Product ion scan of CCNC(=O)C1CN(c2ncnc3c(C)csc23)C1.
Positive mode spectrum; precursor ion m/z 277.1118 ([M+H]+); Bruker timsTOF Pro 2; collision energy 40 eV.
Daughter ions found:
strong (>30%): 178.0439 [C8H8N3S+]
medium (5-30%): 151.0329 [C7H7N2S+] 166.0437 [C7H8N3S+]
weak (<5%): 124.0220 149.0171 [C7H5N2S+] 204.0594 [C10H10N3S+] 206.0748 [C10H12N3S+]
CCS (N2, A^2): 165.1
